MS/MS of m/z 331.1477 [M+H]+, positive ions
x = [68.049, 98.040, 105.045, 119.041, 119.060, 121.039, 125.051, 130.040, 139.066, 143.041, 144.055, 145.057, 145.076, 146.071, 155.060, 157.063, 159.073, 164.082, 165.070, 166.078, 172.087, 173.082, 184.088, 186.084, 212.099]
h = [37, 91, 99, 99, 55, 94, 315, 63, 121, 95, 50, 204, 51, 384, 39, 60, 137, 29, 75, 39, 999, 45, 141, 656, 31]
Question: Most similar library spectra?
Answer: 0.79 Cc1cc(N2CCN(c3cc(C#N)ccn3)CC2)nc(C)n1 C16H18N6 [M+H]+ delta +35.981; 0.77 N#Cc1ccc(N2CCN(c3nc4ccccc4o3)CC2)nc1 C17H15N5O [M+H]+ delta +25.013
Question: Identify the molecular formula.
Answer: C16H16F2N6
Question: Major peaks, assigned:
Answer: 186.084 C8H10F2N3+, 172.087 C10H10N3+, 146.071 C8H8N3+
Question: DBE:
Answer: 11
Question: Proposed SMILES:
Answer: Cc1nc(C(F)F)cc(N2CCN(c3ncccc3C#N)CC2)n1
Question: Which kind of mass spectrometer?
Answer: Orbitrap ID-X
Question: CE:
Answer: 60% (normalized)
